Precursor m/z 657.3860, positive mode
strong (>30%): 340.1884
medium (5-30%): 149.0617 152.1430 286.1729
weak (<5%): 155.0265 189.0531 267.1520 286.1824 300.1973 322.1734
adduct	[2M+Na]+
neutral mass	317.1991
formula	C19H27NO3
fragments	340.1884 C19H27NNaO3+; 152.1430 C10H18N+
smiles	COCc1ccccc1C(=O)N1CCCC1C1CCCCC1O
instrument	Bruker timsTOF Pro 2
collision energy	60 eV
ccs	252.0
